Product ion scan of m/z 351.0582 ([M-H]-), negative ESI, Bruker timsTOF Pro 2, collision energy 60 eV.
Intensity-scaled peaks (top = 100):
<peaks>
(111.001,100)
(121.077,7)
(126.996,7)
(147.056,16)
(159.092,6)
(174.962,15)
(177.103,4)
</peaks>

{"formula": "C16H17ClN2O3S", "smiles": "CCC(=O)Nc1cccc(NS(=O)(=O)c2ccc(Cl)cc2)c1C"}
